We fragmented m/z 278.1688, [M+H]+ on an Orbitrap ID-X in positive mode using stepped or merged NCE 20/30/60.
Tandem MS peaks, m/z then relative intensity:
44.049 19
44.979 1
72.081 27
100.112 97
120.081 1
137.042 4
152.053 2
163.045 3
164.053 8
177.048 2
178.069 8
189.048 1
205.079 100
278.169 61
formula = C15H23N3S
groups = tertiary amine, benzene ring, thiazole
smiles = CCN(CC)CCNc1nc2c(C)ccc(C)c2s1
